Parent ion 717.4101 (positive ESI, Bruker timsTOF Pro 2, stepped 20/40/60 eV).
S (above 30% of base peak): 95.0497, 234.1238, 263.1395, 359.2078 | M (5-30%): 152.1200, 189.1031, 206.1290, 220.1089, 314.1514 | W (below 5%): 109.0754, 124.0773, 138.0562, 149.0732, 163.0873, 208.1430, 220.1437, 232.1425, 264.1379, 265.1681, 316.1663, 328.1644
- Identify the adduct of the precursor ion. [2M+H]+
- Which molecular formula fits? C19H26N4O3
- Identify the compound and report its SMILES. CCN1C(=O)CC(C(=O)N(C)Cc2occc2C)C1c1cnn(C)c1C
